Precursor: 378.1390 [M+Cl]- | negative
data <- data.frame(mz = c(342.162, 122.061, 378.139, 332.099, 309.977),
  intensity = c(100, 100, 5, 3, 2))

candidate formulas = C19H22FN3O2 (0.0 ppm), C11H24ClF2N7O (-0.9 ppm), C22H21N3O (+3.3 ppm), C16H23F2N3O3 (-3.3 ppm), C14H22F5N3O (+3.8 ppm); 23 CHNOPSFCl formulas within 5 ppm
formula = C19H22FN3O2
precursor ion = C19H22ClFN3O2-
name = 2-[4-(4-fluorophenyl)-1-piperazinyl]-N-(2-hydroxy-5-methylphenyl)acetamide
smiles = Cc1ccc(O)c(NC(=O)CN2CCN(c3ccc(F)cc3)CC2)c1
instrument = Orbitrap ID-X, MSn scans merged into one pseudo-MS2
collision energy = stepped or merged NCE 15/20/40/60
